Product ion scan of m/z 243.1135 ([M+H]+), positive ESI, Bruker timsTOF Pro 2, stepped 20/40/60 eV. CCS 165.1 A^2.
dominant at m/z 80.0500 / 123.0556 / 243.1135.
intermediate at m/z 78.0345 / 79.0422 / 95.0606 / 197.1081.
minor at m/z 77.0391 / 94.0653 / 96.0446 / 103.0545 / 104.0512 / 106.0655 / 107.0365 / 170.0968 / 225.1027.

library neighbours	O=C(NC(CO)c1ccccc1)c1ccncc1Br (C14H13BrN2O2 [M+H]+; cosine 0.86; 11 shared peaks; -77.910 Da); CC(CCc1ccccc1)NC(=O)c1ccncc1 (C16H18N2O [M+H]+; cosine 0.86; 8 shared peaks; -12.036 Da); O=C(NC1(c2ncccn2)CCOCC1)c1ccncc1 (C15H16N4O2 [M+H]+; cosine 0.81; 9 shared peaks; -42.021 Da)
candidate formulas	C8H20Cl2N4 (-1.2 ppm), C14H14N2O2 (+2.9 ppm), C8H16F2N2O4 (-6.6 ppm), C9H14F4N2O (+8.3 ppm); 17 CHNOPSFCl formulas within 10 ppm
formula	C14H14N2O2
fragments	197.1081 C13H13N2+; 123.0556 C6H7N2O+; 95.0606 C5H7N2+; 80.0500 C5H6N+; 79.0422 C5H5N+
rdbe	9
groups	amide, alcohol, benzene ring, pyridine
smiles	O=C(NC(CO)c1ccccc1)c1ccncc1
